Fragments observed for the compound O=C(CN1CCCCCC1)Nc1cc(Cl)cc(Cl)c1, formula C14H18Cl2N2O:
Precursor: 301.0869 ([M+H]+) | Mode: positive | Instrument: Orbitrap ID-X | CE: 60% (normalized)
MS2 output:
pk 44.0493 4; pk 55.0540 6; pk 58.0648 50; pk 112.1117 100
